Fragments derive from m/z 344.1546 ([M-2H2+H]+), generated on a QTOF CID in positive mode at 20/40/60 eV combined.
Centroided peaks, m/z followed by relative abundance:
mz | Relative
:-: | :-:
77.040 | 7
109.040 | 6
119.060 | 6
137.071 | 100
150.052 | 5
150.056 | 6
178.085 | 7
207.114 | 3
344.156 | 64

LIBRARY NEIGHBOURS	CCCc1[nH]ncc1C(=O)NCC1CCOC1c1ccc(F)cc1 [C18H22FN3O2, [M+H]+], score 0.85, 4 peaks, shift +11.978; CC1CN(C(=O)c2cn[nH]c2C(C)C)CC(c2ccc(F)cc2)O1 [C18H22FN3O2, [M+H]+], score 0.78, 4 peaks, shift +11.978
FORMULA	C17H25N5OS
GROUPS	amide; tertiary amine; pyrazole; thiazole
SMILES	C1CCCCN(Cc2csc(NC(=O)c3cc(CC)nn3C)n2)C1
